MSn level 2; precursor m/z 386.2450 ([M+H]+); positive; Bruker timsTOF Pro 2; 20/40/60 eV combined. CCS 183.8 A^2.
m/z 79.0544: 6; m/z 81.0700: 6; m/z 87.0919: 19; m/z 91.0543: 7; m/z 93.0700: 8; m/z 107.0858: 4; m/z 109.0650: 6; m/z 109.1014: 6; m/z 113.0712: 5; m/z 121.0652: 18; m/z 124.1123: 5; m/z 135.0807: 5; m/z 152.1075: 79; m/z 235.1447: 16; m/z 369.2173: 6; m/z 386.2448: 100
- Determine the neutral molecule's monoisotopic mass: 385.2365
- Formulas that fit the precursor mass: C16H33F2N3O5 (-2.9 ppm), C22H31N3O3 (+3.1 ppm), C12H29F2N9O3 (+4.1 ppm), C19H33ClFN5 (-8.1 ppm), C16H36ClN3O5 (+8.8 ppm); 43 CHNOPSFCl formulas within 10 ppm
- What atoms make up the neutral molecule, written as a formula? C22H31N3O3
- What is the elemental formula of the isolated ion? C22H32N3O3+
- What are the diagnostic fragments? 91.0543 = benzyl/tropylium
- Proposed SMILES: COc1cccc(CC(=O)N2CCN(C(=O)CC3CC4CCC(C3)N4)CC2)c1
